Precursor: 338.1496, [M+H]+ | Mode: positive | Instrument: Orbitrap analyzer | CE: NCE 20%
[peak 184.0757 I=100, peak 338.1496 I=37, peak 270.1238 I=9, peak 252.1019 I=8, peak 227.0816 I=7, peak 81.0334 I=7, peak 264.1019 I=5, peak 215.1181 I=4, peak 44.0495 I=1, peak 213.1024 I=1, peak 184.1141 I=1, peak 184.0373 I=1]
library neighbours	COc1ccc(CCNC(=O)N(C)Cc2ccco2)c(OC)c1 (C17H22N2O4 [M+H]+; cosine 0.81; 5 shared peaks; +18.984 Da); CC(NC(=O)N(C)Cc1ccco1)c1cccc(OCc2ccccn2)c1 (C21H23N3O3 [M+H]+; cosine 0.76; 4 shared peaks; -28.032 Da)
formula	C19H19N3O3
smiles	CN(Cc1cccnc1Oc1ccccc1)C(=O)NCc1ccco1
name	3-[(FURAN-2-YL)METHYL]-1-METHYL-1-[(2-PHENOXYPYRIDIN-3-YL)METHYL]UREA
